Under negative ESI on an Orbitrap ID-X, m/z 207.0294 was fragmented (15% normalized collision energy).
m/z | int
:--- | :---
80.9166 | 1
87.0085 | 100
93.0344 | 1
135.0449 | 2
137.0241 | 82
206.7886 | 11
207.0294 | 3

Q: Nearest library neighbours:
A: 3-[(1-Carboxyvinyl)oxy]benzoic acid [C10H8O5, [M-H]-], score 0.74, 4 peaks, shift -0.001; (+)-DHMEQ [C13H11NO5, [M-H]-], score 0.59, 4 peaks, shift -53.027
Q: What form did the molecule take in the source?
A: [M-H]-
Q: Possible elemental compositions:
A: C5H9ClN4O3 (+1.7 ppm), C10H8O5 (-2.4 ppm), C6H4F4N4 (-2.6 ppm), C5H8F4O4 (+3.9 ppm), C11H9FOS (+4.1 ppm); 6 CHNOPSFCl formulas within 5 ppm
Q: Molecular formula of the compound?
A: C10H8O5
Q: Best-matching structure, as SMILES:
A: CC(=O)C(=O)Oc1ccccc1C(=O)O
